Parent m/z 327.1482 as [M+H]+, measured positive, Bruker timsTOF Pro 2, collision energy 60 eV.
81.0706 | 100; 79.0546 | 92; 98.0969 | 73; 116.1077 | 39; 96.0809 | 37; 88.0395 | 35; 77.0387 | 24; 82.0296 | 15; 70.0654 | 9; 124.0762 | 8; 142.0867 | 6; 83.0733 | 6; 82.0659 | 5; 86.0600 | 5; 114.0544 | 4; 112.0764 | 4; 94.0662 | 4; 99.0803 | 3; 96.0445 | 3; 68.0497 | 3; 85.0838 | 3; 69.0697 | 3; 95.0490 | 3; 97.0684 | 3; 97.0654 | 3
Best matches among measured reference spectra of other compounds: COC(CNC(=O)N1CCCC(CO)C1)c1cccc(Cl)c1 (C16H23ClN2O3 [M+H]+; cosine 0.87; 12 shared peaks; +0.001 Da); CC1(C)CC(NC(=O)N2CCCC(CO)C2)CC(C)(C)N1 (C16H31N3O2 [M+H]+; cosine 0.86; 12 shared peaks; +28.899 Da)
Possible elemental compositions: C14H19F5N2O (-2.5 ppm), C16H23ClN2O3 (+3.7 ppm), C9H17F3N8O2 (-5.3 ppm), C10H21F2N6O2P (-6.9 ppm); 45 CHNOPSFCl formulas within 10 ppm
State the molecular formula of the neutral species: C16H23ClN2O3
Diagnostic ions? 77.0387 = phenyl
Sum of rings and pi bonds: 6
Compound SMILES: CC(CNC(=O)N1CCCC(CO)C1)Oc1ccc(Cl)cc1
